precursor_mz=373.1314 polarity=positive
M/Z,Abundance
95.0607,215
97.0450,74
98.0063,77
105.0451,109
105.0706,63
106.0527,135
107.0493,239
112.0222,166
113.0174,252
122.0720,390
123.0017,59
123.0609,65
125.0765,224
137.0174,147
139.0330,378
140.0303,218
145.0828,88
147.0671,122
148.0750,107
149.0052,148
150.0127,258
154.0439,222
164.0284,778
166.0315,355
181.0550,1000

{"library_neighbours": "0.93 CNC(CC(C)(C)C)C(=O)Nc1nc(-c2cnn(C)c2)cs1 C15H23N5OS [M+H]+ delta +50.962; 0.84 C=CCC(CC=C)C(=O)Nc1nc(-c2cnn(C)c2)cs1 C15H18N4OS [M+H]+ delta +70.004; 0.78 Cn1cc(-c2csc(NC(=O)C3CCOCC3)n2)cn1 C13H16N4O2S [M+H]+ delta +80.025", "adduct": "[M+H]+", "neutral_mass": "372.1232", "formula": "C16H19F3N4OS", "fragments": "166.0315 C8H8NOS+; 139.0330 C6H7N2S+; 113.0174 C4H5N2S+", "rdbe": "8", "groups": "amide; pyrazole; thiazole; trifluoromethyl", "smiles": "Cn1cc(-c2csc(NC(=O)CC3CCC(C(F)(F)F)CC3)n2)cn1", "instrument": "Bruker timsTOF Pro 2", "collision_energy": "60 eV", "ccs": "190.4"}
